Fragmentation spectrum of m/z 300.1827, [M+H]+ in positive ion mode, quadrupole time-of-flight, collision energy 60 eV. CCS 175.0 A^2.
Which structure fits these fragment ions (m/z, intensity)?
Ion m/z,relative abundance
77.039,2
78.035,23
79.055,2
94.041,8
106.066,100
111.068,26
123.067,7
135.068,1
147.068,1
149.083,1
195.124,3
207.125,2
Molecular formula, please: C16H21N5O
Putative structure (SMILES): C1OCCCC1Nc1ccnc(NCCc2ccccn2)n1
